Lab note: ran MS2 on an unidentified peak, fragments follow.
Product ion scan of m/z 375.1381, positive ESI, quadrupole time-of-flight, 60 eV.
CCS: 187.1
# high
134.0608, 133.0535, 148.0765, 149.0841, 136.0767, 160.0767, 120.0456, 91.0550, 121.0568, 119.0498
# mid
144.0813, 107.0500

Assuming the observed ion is [M+H]+, M is 375.1381 - 1.0073 = 374.1308 Da.
Of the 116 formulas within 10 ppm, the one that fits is C19H22N2O4S (+2.1 ppm, RDBE 10).
Fragment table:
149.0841 C9H11NO+, loss of C10H12NO3S
148.0765 C9H10NO+, loss of C10H13NO3S
136.0767 C8H10NO+, loss of C11H13NO3S
134.0608 C8H8NO+, loss of C11H15NO3S
133.0535 C8H7NO+, loss of C11H16NO3S
The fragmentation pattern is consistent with COc1ccccc1N1CCC(NS(=O)(=O)c2ccc3c(c2)CCO3)C1, formula C19H22N2O4S.
